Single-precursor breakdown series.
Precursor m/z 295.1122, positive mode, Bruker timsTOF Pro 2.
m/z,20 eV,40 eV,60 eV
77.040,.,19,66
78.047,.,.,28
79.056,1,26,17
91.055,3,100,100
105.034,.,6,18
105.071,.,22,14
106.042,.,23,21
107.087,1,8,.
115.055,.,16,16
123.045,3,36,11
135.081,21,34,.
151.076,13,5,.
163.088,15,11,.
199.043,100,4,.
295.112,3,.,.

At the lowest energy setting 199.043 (C9H11O3S+) is the base peak; at the highest, 91.055 (C7H7+) is.
- Give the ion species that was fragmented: [M+H]+
- Assign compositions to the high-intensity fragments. 199.043 C9H11O3S+, 135.081 C9H11O+, 115.055 C9H7+, 106.042 C7H6O+, 105.071 C8H9+, 105.034 C7H5O+, 91.055 C7H7+, 79.056 C6H7+
- What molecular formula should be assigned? C14H18N2O3S
- Compound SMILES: CCOc1ccc(S(=O)(=O)n2nc(C)cc2C)cc1C
